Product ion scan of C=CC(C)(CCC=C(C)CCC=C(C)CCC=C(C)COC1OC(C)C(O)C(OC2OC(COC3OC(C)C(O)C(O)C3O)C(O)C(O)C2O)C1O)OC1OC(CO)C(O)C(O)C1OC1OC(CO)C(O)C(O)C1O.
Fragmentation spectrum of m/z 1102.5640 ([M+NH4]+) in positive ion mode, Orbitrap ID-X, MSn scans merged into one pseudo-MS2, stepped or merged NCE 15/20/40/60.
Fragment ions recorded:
"Product m/z","intensity","ion"
"71.0490","0.23","C4H7O+"
"85.0283","0.42","C4H5O2+"
"129.0545","0.50","C6H9O3+"
"147.0652","0.33","C6H11O4+"
"271.2422","0.75",""
"273.0973","0.30","C12H17O7+"
"293.1235","1.00","C12H21O8+"
"309.1185","0.67","C12H21O9+"
